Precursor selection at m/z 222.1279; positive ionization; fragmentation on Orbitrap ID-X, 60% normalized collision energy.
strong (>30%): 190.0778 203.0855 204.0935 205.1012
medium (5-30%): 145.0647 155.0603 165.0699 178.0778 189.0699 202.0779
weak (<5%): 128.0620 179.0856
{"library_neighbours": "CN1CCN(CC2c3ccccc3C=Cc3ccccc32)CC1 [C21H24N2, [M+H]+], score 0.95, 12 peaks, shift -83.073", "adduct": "[M+H]+", "candidate_formulas": "C16H15N (+0.8 ppm), C6H13F2N7 (+2.6 ppm), C13H16FNO (-4.4 ppm); 4 CHNOPSFCl formulas within 5 ppm", "formula": "C16H15N", "neutral_losses": "H3N (ammonia) to 205.1012", "groups": "secondary amine, benzene ring", "smiles": "CC12NC(Cc3ccccc31)c1ccccc12"}
